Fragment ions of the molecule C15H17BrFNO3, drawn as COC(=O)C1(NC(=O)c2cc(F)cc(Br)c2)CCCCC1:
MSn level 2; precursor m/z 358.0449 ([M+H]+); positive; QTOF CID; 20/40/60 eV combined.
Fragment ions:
W (0-5%): 79.054, 141.091, 217.962, 358.046. M (5-30%): 81.070, 94.022, 326.019. S (30-100%): 172.940, 200.935, 298.024.
